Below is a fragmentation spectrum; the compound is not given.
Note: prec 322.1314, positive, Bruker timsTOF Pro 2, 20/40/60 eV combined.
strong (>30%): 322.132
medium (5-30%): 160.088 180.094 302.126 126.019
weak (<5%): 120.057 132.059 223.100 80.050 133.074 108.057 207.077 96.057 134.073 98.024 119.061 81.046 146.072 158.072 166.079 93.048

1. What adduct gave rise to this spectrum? [M+H]+
2. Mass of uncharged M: 321.1237
3. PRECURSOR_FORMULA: C14H17FN5O3+
4. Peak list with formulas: 302.126 C14H16N5O3+, 180.094 C9H11FN3+, 126.019 C5H4NO3+
5. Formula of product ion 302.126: C14H16N5O3+
6. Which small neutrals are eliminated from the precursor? FH (hydrogen fluoride) to 302.126
7. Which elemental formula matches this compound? C14H16FN5O3
8. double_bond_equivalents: 9
9. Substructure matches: amide, methoxy, aniline nitrogen, pyrrolidine
10. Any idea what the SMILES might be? COc1cc(C(=O)NCC2CC(F)CN2c2cccnn2)on1
